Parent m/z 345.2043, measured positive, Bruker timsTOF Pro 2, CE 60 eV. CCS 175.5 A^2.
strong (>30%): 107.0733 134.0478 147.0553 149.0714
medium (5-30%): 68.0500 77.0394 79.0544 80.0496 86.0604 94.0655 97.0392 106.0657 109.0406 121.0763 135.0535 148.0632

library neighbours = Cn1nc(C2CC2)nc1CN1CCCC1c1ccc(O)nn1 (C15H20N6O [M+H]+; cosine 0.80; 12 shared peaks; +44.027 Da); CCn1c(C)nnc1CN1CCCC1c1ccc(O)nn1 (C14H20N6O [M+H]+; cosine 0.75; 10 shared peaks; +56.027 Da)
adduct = [M+H]+
neutral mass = 344.1961
candidate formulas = C22H29FS (-1.1 ppm), C17H24N6O2 (+2.8 ppm), C15H23F3N6 (+9.9 ppm); 38 CHNOPSFCl formulas within 10 ppm
formula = C17H24N6O2
fragments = 149.0714 C8H9N2O+, 148.0632 C6H6N5+, 147.0553 C8H7N2O+, 134.0478 C5H4N5+, 121.0763 C7H9N2+, 109.0406 C5H5N2O+, 107.0733 C7H9N+, 106.0657 C7H8N+
diagnostic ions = 77.0394 = phenyl
groups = alcohol; aniline nitrogen; urea; benzene ring; pyrrolidine
smiles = CC(C)N(C)c1cccc(NC(=O)N2CC(O)C(n3ccnn3)C2)c1
